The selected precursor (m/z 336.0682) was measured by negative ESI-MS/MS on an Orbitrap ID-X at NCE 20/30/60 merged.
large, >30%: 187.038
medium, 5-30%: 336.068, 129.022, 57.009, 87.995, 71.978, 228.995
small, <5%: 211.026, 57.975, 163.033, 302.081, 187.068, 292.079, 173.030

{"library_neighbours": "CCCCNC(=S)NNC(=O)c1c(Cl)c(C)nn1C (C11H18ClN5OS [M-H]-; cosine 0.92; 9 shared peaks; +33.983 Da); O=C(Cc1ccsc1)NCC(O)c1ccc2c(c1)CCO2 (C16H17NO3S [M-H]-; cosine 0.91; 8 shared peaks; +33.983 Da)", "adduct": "[M-H]-", "candidate_formulas": "C12H20NO6PS (+1.7 ppm), C13H16N5O2PS (-2.2 ppm), C15H17ClN3O2P (+2.3 ppm), C14H16ClN5OS (-2.8 ppm), C9H13F2N7O3S (-4.1 ppm); 46 CHNOPSFCl formulas within 5 ppm", "formula": "C14H16ClN5OS", "precursor_ion": "C14H15ClN5OS-", "fragments": "187.038 C6H8ClN4O-, 129.022 C5H6ClN2-, 57.009 CHN2O-", "groups": "amide; benzene ring; pyrazole; aryl chloride", "smiles": "Cc1nn(C)c(C(=O)NNC(=S)NCc2ccccc2)c1Cl"}
